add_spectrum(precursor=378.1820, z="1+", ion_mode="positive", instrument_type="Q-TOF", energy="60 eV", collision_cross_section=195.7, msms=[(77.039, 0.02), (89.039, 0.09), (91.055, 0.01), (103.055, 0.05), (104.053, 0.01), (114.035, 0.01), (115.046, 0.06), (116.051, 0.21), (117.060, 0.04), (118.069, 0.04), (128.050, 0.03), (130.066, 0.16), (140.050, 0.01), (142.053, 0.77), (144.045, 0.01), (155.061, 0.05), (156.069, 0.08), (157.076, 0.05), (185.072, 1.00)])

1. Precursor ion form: [M+H]+
2. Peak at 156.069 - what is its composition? C10H8N2+
3. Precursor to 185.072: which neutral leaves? C11H15NO2
4. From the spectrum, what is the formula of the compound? C22H23N3O3
5. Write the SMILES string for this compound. COC(=O)C(C)(C)c1ccc(NC(=O)c2cc(C)n(-c3ccccc3)n2)cc1
6. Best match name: methyl 2-methyl-2-[4-(5-methyl-1-phenyl-1H-pyrazole-3-amido)phenyl]propanoate
